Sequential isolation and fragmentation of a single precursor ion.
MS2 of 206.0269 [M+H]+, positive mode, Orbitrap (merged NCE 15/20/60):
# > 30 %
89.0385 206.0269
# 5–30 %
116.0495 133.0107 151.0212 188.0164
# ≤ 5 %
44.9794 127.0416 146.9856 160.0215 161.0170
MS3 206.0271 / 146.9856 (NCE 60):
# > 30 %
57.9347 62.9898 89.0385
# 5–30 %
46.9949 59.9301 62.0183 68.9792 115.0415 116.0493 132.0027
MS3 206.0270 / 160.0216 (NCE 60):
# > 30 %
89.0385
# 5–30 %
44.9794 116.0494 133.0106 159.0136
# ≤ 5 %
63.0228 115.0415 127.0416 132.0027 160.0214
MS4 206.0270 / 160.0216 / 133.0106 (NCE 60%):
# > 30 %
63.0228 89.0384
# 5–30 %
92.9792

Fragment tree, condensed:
C10H8NO2S+, minus CH2O2 gives C9H6NS+, minus CHN gives C8H5S+
- Provide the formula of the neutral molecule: C10H7NO2S
- Molecular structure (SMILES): O=C(O)c1ncsc1-c1ccccc1
